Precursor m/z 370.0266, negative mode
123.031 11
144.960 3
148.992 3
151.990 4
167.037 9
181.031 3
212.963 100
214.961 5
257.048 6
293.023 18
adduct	[M-H]-
candidate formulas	C17H11Cl2N5O (-0.5 ppm), C17H19Cl2NS2 (+0.8 ppm), C9H17ClF2NO8P (-2.6 ppm); 160 CHNOPSFCl formulas within 10 ppm
formula	C17H11Cl2N5O
precursor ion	C17H10Cl2N5O-
fragments	293.023 C15H6ClN4O-; 167.037 C9H3N4-; 123.031 C4H3N4O-
smiles	Cc1nc(NC(=O)c2ccc(Cl)cc2Cl)n(-c2ccc(C#N)cc2)n1
name	2,4-dichloro-N-[1-(4-cyanophenyl)-3-methyl-1H-1,2,4-triazol-5-yl]benzamide
instrument	Bruker timsTOF Pro 2
collision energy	60 eV
ccs	184.8
